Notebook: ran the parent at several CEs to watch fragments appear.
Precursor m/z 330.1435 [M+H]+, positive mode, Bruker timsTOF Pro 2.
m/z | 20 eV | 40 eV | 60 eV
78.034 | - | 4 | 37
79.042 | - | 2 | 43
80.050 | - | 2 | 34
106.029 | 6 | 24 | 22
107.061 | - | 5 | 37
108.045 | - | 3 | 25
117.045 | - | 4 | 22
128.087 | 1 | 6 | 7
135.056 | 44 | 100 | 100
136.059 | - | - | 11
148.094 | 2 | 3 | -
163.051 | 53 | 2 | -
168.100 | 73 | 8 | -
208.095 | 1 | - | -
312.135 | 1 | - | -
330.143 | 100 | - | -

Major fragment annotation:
168.100 C7H13F3N+; 163.051 C8H7N2O2+; 117.045 C7H5N2+; 108.045 C6H6NO+; 107.061 C6H7N2+; 106.029 C6H4NO+; 80.050 C5H6N+; 79.042 C5H5N+
Based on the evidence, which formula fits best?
C15H18F3N3O2
SMILES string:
CC1(C)C(C(F)(F)F)CCN1C(=O)CNC(=O)c1cccnc1
